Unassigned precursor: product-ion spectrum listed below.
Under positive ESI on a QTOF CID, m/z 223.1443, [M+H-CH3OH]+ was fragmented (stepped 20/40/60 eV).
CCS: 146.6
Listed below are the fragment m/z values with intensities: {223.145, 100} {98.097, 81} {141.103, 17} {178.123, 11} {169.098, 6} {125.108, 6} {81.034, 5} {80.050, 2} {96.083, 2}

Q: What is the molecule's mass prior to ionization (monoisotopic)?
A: 254.1630
Q: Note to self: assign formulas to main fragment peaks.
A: 178.123 C11H16NO+, 141.103 C7H13N2O+, 98.097 C6H12N+
Q: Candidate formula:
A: C13H22N2O3
Q: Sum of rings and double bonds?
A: 4
Q: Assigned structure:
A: COC(C(=O)N1CCC(C)CC1C(N)=O)C1CC1
